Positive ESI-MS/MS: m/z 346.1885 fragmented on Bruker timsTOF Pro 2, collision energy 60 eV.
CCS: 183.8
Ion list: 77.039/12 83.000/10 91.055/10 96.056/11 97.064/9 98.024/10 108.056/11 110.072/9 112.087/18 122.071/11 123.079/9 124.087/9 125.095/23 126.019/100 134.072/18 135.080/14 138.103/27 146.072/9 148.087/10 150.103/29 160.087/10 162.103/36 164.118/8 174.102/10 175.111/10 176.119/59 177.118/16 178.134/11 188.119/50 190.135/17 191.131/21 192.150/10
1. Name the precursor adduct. [M+H]+
2. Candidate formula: C17H23N5O3
3. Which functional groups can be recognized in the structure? amide, methoxy, pyrrolidine
4. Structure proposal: COc1cc(C(=O)N2CC(c3nc(C(C)C)n[nH]3)C(C3CC3)C2)on1
